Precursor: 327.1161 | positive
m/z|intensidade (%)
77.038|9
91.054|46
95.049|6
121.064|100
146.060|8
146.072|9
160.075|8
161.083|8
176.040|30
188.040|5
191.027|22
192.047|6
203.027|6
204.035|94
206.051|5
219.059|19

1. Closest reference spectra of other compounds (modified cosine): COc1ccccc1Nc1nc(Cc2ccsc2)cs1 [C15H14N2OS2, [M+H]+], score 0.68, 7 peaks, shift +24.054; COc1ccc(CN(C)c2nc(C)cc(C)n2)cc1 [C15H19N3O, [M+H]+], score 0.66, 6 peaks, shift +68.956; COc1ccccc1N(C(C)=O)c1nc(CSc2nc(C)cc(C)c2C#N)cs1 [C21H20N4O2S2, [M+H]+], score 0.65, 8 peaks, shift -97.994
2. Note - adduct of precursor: [M+H]+
3. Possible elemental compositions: C18H18N2O2S (-0.2 ppm), C7H18ClF3N6O3 (+2.2 ppm), C11H15FN8OS (+4.5 ppm), C12H20ClF5O2 (+5.0 ppm); 31 CHNOPSFCl formulas within 5 ppm
4. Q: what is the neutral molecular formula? C18H18N2O2S
5. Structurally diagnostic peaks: 91.054 = benzyl/tropylium; 77.038 = phenyl
6. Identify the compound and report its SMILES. COc1ccc(Nc2nc(Cc3cccc(OC)c3)cs2)cc1
7. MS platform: Orbitrap ID-X
8. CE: NCE 60%
